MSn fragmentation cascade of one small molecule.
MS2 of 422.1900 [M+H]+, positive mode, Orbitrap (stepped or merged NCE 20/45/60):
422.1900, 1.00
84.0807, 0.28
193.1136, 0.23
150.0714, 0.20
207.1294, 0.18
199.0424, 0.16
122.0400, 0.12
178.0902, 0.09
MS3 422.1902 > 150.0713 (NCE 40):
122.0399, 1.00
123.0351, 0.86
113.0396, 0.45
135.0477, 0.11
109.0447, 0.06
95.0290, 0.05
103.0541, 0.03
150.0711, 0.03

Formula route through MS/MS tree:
C21H29FN3O3S+ -(C12H20N2O3S)-> C9H9FN+
{"formula": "C21H28FN3O3S", "smiles": "CCCOc1ccc(S(=O)(=O)NCCN2CCN(c3ccc(F)cc3)CC2)cc1"}
